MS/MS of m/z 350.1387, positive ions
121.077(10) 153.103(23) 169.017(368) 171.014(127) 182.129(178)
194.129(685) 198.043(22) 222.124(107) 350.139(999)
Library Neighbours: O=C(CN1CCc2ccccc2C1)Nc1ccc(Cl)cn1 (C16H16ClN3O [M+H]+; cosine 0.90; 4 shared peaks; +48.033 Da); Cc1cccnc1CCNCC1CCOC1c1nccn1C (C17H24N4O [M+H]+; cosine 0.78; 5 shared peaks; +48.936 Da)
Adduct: [M+H]+
Candidate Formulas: C16H20ClN5O2 (+2.5 ppm), C11H20ClF4N5O (+6.2 ppm), C19H18F3NO2 (+7.0 ppm); 72 CHNOPSFCl formulas within 10 ppm
Formula: C16H20ClN5O2
Rdbe: 9
Name: N-(5-chloropyridin-2-yl)-2-[(3S,4R)-3-(hydroxymethyl)-4-(1-methyl-1H-pyrazol-4-yl)pyrrolidin-1-yl]acetamide
Smiles: Cn1cc(C2CN(CC(=O)Nc3ccc(Cl)cn3)CC2CO)cn1
Instrument: Bruker timsTOF Pro 2
Collision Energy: 20 eV
Ccs: 188.3
